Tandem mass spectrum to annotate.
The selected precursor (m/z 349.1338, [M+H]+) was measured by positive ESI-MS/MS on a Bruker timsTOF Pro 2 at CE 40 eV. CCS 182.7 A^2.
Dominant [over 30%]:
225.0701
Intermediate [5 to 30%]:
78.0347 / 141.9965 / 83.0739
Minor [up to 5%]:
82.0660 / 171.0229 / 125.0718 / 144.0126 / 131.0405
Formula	C16H20N4O3S
Smiles	O=S(=O)(c1cccnc1)N1CCCCC1c1nnc(C2CCC2)o1
